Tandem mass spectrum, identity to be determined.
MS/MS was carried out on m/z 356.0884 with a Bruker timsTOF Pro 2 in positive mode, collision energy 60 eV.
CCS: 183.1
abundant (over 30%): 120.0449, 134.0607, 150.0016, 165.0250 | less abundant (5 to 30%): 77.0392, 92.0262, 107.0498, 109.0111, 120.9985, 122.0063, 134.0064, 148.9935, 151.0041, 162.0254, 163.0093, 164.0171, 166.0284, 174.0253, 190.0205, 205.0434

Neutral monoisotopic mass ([M+H]+): 356.0884 - 1.0073 = 355.0811 Da
112 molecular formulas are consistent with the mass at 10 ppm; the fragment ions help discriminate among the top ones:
C10H13N9O4S 0.0 ppm, 100%
C18H17N3OS2 -0.5 ppm, 100%
C15H15F2N3O3S +2.5 ppm, 100%
C11H14FN9S2 +3.8 ppm, 100%
Spectrum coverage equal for C15H15F2N3O3S and C10H13N9O4S. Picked C15H15F2N3O3S, +2.5 ppm, RDBE 9.
So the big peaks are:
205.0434 C10H9N2OS+, loss of C5H7F2NO2
148.9935 C7H3NOS+, loss of C8H13F2N2O2
134.0607 C5H9FNO2+, loss of C10H7FN2OS
120.0449 C7H6NO+, loss of C8H10F2N2O2S
77.0392 C3H6FO+, loss of C12H10FN3O2S
Matched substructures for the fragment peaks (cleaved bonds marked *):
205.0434 *c1csc(Nc2ccc(OC)cc2)n1
120.0449 *Nc1ccc(OC)cc1
Identity: 4-[3-(difluoromethoxy)azetidine-1-carbonyl]-N-(4-methoxyphenyl)-1,3-thiazol-2-amine, C15H15F2N3O3S, structure c1sc(Nc2ccc(OC)cc2)nc1C(=O)N1CC(OC(F)F)C1.
